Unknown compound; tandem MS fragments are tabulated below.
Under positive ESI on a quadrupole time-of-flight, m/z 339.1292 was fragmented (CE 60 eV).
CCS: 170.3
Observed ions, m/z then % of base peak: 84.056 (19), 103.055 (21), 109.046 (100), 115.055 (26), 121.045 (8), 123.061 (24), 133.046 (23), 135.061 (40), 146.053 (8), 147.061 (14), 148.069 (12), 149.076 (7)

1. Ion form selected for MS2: [M+H]+
2. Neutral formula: C15H19FN4O2S
3. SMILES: Cn1cnnc1S(=O)(=O)N1CCCC(c2ccc(F)cc2)CC1
